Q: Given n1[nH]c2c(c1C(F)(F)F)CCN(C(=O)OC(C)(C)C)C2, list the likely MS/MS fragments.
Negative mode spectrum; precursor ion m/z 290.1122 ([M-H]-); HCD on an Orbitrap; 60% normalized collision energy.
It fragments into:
strong (>30%): 188.043 [C7H5F3N3-] 190.059 [C7H7F3N3-]
medium (5-30%): 148.025 [C5H3F3N2-] 161.032 170.053 [C7H6F2N3-]
weak (<5%): 150.047 [C7H5FN3-]
